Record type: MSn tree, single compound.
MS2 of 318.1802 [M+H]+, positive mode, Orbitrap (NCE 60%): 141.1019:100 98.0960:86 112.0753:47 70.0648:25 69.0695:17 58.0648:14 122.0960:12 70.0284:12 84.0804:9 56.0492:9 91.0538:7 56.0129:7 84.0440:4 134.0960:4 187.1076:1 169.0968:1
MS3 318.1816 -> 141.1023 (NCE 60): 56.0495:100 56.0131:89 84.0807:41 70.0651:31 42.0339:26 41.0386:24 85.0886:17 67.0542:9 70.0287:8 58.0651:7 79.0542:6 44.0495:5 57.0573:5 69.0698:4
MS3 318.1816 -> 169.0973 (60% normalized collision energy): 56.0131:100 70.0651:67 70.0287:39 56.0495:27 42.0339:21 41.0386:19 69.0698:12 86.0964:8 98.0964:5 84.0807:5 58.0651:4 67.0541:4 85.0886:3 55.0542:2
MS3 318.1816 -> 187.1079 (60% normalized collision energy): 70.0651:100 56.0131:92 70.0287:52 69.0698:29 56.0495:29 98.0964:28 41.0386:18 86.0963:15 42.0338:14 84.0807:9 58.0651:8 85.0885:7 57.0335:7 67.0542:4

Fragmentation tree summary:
C17H24N3O3+ -(C10H11NO2)-> C7H13N2O+
C17H24N3O3+ -(C9H11NO)-> C8H13N2O2+
Formula	C17H23N3O3
Smiles	CCC1(CC)NC(=O)N(CC(=O)Nc2cc(C)cc(C)c2)C1=O
Name	2-(4,4-diethyl-2,5-dioxoimidazolidin-1-yl)-N-(3,5-dimethylphenyl)acetamide
